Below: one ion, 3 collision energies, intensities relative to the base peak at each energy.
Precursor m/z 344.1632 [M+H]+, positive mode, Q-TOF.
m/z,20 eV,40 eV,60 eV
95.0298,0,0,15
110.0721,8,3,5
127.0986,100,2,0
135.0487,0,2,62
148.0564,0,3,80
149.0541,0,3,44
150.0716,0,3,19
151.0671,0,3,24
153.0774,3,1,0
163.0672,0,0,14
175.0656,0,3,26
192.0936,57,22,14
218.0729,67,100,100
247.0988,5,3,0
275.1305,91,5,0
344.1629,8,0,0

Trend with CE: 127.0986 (C5H11N4+) dominant early, 218.0729 (C11H9FN3O+) dominant late.
Question: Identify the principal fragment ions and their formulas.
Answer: 275.1305 C14H16FN4O+, 218.0729 C11H9FN3O+, 192.0936 C10H11FN3+, 175.0656 C10H8FN2+, 163.0672 C9H8FN2+, 127.0986 C5H11N4+, 95.0298 C6H4F+
Question: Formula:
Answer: C16H18FN7O
Question: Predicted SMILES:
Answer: Cc1cc(NC(=O)NCCCn2ccnn2)nn1-c1cccc(F)c1
